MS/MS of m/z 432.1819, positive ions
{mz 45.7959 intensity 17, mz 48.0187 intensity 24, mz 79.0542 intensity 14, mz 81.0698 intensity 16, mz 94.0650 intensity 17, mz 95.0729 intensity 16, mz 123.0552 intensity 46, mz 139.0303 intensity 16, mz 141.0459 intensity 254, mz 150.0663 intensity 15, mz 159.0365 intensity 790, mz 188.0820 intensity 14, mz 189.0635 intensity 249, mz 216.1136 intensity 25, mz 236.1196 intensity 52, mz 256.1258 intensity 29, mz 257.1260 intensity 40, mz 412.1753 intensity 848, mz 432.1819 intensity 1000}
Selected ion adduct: [M+H]+
Give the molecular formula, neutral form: C19H22F5N5O
Note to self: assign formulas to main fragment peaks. 412.1753 C19H22F4N5O+; 159.0365 C6H5F2N2O+; 141.0459 C6H6FN2O+
Annotation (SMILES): CN(CC1CCN(C(=O)c2cn(C)nc2C(F)F)CC1)c1cc(C(F)(F)F)ccn1
Instrument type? Orbitrap ID-X
Energy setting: stepped or merged NCE 20/30/60
